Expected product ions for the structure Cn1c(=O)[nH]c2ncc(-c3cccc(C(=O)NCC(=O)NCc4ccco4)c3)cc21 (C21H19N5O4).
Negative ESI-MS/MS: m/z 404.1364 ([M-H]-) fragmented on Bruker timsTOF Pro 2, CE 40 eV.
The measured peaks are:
96.046 358
179.045 106
209.058 23
223.075 458
224.083 389
248.073 32
249.076 34
263.093 414
264.063 39
265.073 132
279.090 835
281.107 118
307.083 262
324.107 24
324.113 26
404.138 999
CCS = 205.1
